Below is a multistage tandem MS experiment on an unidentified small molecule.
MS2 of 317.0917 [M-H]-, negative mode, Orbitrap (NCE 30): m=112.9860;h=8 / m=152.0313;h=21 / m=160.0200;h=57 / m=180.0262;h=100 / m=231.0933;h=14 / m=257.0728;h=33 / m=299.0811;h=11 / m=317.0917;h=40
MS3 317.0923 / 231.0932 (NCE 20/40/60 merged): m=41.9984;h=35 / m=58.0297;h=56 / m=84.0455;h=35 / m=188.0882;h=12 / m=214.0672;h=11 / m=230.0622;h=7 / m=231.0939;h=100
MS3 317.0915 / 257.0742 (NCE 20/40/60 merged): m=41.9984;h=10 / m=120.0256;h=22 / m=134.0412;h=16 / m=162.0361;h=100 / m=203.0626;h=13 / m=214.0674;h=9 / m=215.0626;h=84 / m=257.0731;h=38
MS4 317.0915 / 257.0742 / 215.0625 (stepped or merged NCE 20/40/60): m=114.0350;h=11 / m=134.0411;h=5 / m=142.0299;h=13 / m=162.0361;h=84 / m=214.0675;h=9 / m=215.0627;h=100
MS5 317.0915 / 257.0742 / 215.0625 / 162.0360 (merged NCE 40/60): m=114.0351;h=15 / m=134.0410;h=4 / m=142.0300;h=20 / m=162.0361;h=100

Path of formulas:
C14H13F4N2O2-, minus CHF3O gives C13H12FN2O-
C14H13F4N2O2-, minus F3H3 gives C14H10FN2O2-, minus C2H2O gives C12H8FN2O-, minus C3H3N gives C9H5FNO-
Give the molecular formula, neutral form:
C14H14F4N2O2
Assigned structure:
C1CCC(=O)NC1C(=O)NCc1ccc(F)cc1C(F)(F)F
